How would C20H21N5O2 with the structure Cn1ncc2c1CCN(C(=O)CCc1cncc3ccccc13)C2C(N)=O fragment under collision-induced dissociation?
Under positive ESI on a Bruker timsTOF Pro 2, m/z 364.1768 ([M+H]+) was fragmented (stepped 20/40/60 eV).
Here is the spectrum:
109.077 [7.7]  115.055 [5.1]
136.088 [100.0]  142.066 [19.6]
156.081 [7.1]  184.076 [8.5]
319.156 [55.4]  364.177 [24.2]
